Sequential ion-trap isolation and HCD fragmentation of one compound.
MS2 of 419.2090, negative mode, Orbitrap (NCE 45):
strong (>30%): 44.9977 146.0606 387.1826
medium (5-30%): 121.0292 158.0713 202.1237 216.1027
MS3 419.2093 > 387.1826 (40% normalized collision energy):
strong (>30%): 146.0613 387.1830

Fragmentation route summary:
C24H27N4O3- -(CH4O)-> C23H23N4O2-
Fragmented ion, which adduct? [M-H]-. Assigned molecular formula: C24H28N4O3. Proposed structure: c1ccccc1C(=O)N1CCCC(C)(C(=O)Nc2nc3ccccc3n2CCOC)C1.
